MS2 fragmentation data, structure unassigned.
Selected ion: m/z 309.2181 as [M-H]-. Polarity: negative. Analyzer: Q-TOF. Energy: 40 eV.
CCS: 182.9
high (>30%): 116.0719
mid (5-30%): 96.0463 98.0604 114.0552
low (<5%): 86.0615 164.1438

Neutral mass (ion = [M-H]-): 309.2181 + 1.0073 = 310.2254 Da.
12 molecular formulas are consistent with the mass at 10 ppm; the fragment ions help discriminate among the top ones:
C17H30N2O3 -0.9 ppm, 100%
C11H31N6O2P +2.5 ppm, 94%
C10H27FN8O2 +4.1 ppm, 100%
Tied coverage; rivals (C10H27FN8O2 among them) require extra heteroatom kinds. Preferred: C17H30N2O3, -0.9 ppm, RDBE 4.
Can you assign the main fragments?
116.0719 C5H10NO2-, loss of C12H19NO
114.0552 C5H8NO2-, loss of C12H21NO
98.0604 C5H8NO-, loss of C12H21NO2
96.0463 C5H6NO-, loss of C12H23NO2
86.0615 C4H8NO-, loss of C13H21NO2
The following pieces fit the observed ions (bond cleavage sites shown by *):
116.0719 *N1CC(O)CC1CO
114.0552 *N1CC(O)CC1CO
86.0615 *C1CC(O)CN1*
Here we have (2S,4S)-4-hydroxy-2-(hydroxymethyl)-N-{spiro[5.5]undecan-3-yl}pyrrolidine-1-carboxamide, C17H30N2O3, whose SMILES is O=C(NC1CCC2(CCCCC2)CC1)N1CC(O)CC1CO.
